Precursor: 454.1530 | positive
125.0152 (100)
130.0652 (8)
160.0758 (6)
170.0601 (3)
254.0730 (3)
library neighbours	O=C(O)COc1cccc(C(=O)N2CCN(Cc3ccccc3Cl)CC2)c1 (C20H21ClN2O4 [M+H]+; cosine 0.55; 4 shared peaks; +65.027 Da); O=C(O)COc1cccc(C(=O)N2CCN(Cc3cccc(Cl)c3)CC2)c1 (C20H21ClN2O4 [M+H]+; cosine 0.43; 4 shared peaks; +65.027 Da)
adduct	[M+H]+
formula	C24H24ClN3O4
fragments	170.0601 C11H8NO+, 160.0758 C10H10NO+, 130.0652 C9H8N+, 125.0152 C7H6Cl+
smiles	COC(=O)C(Cc1c[nH]c2ccccc12)NC(=O)C1CC(=O)N(Cc2ccc(Cl)cc2)C1
instrument	Orbitrap ID-X
collision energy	60% (normalized)
